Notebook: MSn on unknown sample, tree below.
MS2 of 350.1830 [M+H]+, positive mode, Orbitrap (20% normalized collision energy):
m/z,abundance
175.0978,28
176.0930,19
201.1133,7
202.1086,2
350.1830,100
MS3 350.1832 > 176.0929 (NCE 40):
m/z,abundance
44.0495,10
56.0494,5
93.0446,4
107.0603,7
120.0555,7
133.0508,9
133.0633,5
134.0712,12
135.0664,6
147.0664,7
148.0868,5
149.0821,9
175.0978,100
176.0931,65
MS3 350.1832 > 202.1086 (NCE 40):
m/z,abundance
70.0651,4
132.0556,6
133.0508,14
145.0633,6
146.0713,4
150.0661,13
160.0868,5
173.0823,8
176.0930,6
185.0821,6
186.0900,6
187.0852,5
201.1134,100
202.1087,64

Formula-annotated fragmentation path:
C17H20N9+ -(C9H10N4)-> C8H10N5+
C17H20N9+ -(C7H8N4)-> C10H12N5+
Formula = C17H19N9
Smiles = Cc1cc2c(N3CCN(c4ncnc5c4ncn5C)CC3)nccn2n1
